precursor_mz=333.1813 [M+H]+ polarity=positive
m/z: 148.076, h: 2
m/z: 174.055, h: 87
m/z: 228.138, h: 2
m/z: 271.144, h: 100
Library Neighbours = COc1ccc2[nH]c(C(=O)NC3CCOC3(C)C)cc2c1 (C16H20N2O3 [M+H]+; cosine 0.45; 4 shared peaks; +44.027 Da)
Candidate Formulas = C9H26FN6O4P (+0.9 ppm), C18H24N2O4 (+1.3 ppm), C16H29O5P (-3.7 ppm); 18 CHNOPSFCl formulas within 5 ppm
Formula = C18H24N2O4
Fragments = 271.144 C16H19N2O2+; 174.055 C10H8NO2+
Smiles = COc1ccc2cc(C(=O)NCC3(OCCO)CCCC3)[nH]c2c1
Instrument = Orbitrap ID-X
Collision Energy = NCE 20%
